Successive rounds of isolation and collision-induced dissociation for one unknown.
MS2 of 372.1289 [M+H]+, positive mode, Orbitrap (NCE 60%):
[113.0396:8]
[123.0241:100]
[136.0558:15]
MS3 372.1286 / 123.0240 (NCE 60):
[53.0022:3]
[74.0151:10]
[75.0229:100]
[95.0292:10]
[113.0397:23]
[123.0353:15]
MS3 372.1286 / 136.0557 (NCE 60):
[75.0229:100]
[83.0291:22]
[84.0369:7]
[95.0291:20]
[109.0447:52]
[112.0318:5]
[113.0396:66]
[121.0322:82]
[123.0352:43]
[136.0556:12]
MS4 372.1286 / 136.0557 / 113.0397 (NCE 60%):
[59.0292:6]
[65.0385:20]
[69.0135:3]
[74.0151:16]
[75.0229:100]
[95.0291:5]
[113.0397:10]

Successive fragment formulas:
C18H19FN5OS+, minus C11H15N5S gives C7H4FO+
C18H19FN5OS+, minus C10H12N4OS gives C8H7FN+
formula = C18H18FN5OS
smiles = CC(C)Nc1cc(-c2csc(N(C)C(=O)c3ccc(F)cc3)n2)ncn1
name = FITM
